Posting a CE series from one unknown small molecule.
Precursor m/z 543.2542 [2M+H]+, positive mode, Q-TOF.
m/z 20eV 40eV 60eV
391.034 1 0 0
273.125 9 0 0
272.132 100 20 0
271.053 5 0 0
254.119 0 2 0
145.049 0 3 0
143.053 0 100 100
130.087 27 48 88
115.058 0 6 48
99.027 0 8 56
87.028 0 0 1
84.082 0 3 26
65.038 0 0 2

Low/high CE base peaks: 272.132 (C13H22NO3S+) / 143.053 (C7H11OS+).
Fragments: 272.132 C13H22NO3S+; 143.053 C7H11OS+; 130.087 C6H12NO2+; 115.058 C6H11S+; 99.027 C5H7S+; 84.082 C5H10N+
Formula: C13H21NO3S
Smiles: O=C(O)C1CCCCN1C(=O)CC1CCSCC1
